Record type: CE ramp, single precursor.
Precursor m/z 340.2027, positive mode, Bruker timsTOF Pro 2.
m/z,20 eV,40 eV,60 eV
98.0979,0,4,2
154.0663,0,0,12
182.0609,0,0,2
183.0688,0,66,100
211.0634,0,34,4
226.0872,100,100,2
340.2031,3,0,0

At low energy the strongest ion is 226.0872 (C14H12NO2+), but at high energy 183.0688 (C12H9NO+) outgrows it.
Q: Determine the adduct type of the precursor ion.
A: [M+H]+
Q: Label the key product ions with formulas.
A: 226.0872 C14H12NO2+, 211.0634 C13H9NO2+, 183.0688 C12H9NO+, 154.0663 C11H8N+
Q: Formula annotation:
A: C20H25N3O2
Q: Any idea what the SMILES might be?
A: COc1ccc(Nc2ccccc2C(=O)N2CCC(CN)CC2)cc1
